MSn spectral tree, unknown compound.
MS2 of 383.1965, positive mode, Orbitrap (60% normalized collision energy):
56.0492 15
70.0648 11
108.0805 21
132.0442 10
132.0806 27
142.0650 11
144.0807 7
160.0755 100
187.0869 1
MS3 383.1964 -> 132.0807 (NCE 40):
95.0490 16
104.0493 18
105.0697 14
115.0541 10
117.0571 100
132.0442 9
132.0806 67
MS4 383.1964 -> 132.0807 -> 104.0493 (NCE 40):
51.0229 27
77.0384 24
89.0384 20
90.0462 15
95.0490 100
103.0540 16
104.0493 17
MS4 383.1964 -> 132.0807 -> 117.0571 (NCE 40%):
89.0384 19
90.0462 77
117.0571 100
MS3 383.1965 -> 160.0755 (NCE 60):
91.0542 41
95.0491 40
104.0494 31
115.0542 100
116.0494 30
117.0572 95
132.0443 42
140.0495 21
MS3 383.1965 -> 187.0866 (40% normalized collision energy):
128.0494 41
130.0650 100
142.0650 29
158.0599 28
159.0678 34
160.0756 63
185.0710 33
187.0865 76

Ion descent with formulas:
C22H27N2O4+ -(C13H17NO4)-> C9H10N+ -(C2H4)-> C7H6N+
C22H27N2O4+ -(C13H17NO4)-> C9H10N+ -(CH3)-> C8H7N+
C22H27N2O4+ -(C12H17NO3)-> C10H10NO+
C22H27N2O4+ -(C11H16O3)-> C11H11N2O+
adduct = [M+H]+
formula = C22H26N2O4
smiles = C=CC1CN2CCC3(C(=O)Nc4ccccc43)C2CC1C(=COC)C(=O)OC
